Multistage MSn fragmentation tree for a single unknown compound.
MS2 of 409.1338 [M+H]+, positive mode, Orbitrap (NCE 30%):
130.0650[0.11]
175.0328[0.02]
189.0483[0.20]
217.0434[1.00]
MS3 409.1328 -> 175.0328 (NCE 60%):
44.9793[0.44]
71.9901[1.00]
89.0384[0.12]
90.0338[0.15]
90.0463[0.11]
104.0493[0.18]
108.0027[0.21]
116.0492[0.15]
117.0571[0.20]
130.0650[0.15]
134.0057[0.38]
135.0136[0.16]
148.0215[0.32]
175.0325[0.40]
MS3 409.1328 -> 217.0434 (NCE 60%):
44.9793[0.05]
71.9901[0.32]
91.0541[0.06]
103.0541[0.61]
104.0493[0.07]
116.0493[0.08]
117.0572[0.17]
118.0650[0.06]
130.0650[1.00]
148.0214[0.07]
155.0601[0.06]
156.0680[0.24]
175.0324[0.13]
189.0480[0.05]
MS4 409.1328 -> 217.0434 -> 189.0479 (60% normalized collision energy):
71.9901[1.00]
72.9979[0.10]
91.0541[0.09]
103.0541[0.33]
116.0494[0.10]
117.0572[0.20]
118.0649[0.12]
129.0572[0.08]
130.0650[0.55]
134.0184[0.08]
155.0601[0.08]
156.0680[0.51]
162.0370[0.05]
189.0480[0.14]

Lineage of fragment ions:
C21H21N4O3S+ -(C12H14N2O3)-> C9H7N2S+
C21H21N4O3S+ -(C10H12N2O2)-> C11H9N2OS+ -(CO)-> C10H9N2S+
Neutral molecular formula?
C21H20N4O3S
Report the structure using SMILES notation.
CCOc1ccc(-c2noc(CSc3nccn3-c3ccccc3)n2)cc1OC
